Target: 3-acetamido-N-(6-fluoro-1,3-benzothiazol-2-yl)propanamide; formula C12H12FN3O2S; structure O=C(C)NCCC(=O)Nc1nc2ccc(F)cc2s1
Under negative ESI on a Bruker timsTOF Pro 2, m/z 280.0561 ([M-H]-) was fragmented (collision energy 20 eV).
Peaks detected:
over 30%: 167.009 / 280.057
5 to 30%: 238.046 / 221.019
